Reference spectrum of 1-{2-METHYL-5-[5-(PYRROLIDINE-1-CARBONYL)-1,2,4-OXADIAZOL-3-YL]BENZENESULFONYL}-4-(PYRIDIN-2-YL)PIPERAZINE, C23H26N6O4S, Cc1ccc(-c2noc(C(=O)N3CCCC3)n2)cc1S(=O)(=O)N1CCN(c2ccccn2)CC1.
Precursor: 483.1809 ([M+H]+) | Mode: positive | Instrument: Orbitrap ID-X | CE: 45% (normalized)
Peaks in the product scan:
abundant: 95.060 [C5H7N2+]. less abundant: 98.060 [C5H8NO+] 55.054 [C4H7+] 162.103 [C9H12N3+] 483.180 [C23H27N6O4S+]. low abundance: 253.101 121.076 [C7H9N2+] 343.122 [C17H19N4O2S+] 107.060 [C6H7N2+] 160.087 [C9H10N3+] 119.060 [C7H7N2+] 161.095 [C9H11N3+] 108.068 [C6H8N2+] 120.068 [C7H8N2+].
